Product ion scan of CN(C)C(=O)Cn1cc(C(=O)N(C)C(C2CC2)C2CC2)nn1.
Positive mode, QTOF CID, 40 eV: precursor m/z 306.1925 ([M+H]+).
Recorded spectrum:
peak_mz,Rel. Int.
65.0390,11
67.0549,82
77.0391,17
79.0550,10
86.0606,29
91.0552,22
93.0707,41
95.0865,100
